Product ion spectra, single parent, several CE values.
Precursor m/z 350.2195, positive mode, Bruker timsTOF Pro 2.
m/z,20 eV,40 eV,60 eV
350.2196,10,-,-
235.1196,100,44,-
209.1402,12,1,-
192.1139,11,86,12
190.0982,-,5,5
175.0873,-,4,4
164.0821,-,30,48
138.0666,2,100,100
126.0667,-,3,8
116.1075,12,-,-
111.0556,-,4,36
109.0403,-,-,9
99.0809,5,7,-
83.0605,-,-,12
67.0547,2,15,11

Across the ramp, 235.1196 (C11H15N4O2+) is the base peak at the low end and 138.0666 (C6H8N3O+) at the high end.
{"adduct": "[M+H]+", "fragments": "235.1196 C11H15N4O2+; 209.1402 C10H17N4O+; 192.1139 C10H14N3O+; 164.0821 C8H10N3O+; 138.0666 C6H8N3O+; 116.1075 C6H14NO+; 111.0556 C5H7N2O+; 83.0605 C4H7N2+", "formula": "C17H27N5O3", "smiles": "COCC(NC(=O)NC1CCN(c2nccn(C)c2=O)CC1)C1CC1"}
